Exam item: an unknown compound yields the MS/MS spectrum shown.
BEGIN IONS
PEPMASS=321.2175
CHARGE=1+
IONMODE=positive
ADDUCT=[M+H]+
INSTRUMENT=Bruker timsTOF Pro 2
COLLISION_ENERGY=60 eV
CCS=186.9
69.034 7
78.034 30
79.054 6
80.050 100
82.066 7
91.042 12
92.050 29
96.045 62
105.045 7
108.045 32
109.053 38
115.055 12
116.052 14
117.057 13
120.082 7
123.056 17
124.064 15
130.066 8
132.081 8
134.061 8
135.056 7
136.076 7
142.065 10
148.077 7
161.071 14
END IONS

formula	C18H28N2O3
smiles	O(c1cc(CNC2CC(C)(C)OC2(C)C)ccn1)C1CCOC1
